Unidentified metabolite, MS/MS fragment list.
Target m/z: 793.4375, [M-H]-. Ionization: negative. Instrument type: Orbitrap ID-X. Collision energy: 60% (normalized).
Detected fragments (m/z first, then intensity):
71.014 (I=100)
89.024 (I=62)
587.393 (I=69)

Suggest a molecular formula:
C42H66O14
Name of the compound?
Quinovic acid 3-O-(6-deoxy-beta-D-glucopyranoside) 28-O-beta-D-glucopyranosyl ester
Enter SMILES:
C(=O)(O)C12CCC3(C(=O)OC4OC(CO)C(O)C(O)C4O)CCC(C)C(C)C3C1=CCC1C3(C)CCC(OC4OC(C)C(O)C(O)C4O)C(C)(C)C3CCC12C
